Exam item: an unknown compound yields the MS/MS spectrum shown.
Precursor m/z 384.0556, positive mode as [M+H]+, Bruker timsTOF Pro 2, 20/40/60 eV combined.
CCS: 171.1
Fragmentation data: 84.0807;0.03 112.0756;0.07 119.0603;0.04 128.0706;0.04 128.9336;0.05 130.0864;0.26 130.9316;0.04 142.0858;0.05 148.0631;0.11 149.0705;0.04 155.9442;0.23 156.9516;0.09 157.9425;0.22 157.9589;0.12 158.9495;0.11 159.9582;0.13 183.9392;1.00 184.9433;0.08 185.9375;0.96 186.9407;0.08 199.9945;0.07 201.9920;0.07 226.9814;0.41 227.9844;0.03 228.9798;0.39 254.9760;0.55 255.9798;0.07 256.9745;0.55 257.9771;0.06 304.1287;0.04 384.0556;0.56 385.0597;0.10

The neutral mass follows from [M+H]+ as 384.0556 - 1.0073 = 383.0483 Da.
The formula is C15H18BrN3O4 (+0.7 ppm, RDBE 8).
Fragments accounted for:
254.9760 C9H8BrN2O2+, loss of C6H11NO2
226.9814 C8H8BrN2O+, loss of C7H11NO3
183.9392 C6H3BrNO+, loss of C9H16N2O3
157.9589 C5H5BrN+, loss of C10H14N2O4
155.9442 C5H3BrN+, loss of C10H16N2O4
148.0631 C8H8N2O+, loss of C7H11BrNO3
130.0864 C6H12NO2+, loss of C9H7BrN2O2
Substructures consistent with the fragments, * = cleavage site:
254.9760 *C(=O)CN(C)C(=O)c1ccncc1Br
226.9814 *CN(C)C(=O)c1ccncc1Br
183.9392 *C(=O)c1ccncc1Br
157.9589 *c1ccncc1Br
Match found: C15H18BrN3O4 / CN(CC(=O)N1CCC(C(=O)O)CC1)C(=O)c1ccncc1Br
